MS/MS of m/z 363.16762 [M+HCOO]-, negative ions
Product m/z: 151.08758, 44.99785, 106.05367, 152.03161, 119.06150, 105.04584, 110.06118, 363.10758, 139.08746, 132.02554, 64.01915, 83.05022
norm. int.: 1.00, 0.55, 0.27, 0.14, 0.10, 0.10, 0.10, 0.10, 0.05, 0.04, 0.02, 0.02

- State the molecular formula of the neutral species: C16H22N4O3
- Formula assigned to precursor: C17H23N4O5-
- Determine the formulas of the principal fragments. 151.08758 C8H11N2O-, 119.06150 C7H7N2-, 106.05367 C6H6N2-
- How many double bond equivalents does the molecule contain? 8
- Structure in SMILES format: COCCc1ccnc(NC(=O)N2CC(NC(=O)C3CC3)C2)c1
- Which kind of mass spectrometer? Orbitrap ID-X, MSn scans merged into one pseudo-MS2
- CE: NCE 20/30/40/60 merged
